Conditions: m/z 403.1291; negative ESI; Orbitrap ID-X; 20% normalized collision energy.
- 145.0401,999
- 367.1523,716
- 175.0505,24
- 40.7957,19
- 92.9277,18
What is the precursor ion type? [M+Cl]-
Formulas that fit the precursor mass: C18H20N6O3 (0.0 ppm), C26H24S (-0.5 ppm), C10H24N8O5S (+1.8 ppm); 40 CHNOPSFCl formulas within 5 ppm
Molecular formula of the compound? C18H20N6O3
What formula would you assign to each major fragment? 367.1523 C18H19N6O3-; 145.0401 C8H5N2O-
Propose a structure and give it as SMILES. O=C(C(O)C(O)c1nc2ccccc2[nH]1)N1CCN(c2ncccn2)CC1
